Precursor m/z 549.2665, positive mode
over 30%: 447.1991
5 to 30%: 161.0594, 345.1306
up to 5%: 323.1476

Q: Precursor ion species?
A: [M+Na]+
Q: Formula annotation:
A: C27H42O10
Q: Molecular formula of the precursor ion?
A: C27H42NaO10+
Q: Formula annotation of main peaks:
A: 447.1991 C22H32NaO8+, 345.1306 C17H22NaO6+, 161.0594 C10H9O2+
Q: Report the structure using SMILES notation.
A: CC(=O)OC1CC2C(COC(=O)CC(C)C)=COC(OC(=O)CC(C)C)C2C1(O)COC(=O)CC(C)C
Q: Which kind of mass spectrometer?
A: Orbitrap ID-X
Q: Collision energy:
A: NCE 20%
